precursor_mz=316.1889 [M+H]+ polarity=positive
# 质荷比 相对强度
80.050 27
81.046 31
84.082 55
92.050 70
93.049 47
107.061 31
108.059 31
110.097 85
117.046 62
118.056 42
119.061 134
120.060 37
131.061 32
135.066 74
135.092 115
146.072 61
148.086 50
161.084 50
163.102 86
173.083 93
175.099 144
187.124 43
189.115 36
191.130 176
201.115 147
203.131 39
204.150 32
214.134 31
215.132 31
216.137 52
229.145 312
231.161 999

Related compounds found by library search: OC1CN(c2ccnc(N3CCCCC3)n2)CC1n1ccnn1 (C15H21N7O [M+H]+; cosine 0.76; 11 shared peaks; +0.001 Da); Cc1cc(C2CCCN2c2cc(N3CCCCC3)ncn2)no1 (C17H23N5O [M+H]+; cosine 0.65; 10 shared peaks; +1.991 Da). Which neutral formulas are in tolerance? C15H21N7O (+2.7 ppm), C11H27ClFN5O2 (-6.7 ppm), C14H25N3O5 (+7.0 ppm); 22 CHNOPSFCl formulas within 10 ppm. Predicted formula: C15H21N7O. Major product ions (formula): 231.161 C13H19N4+; 229.145 C13H17N4+; 191.130 C10H15N4+. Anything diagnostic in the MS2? 84.082 = tetrahydropyridinium (piperidine type). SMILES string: OC1CN(c2cc(N3CCCCC3)ncn2)CC1n1ccnn1. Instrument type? Bruker timsTOF Pro 2. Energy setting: 60 eV. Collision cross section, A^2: 178.2.
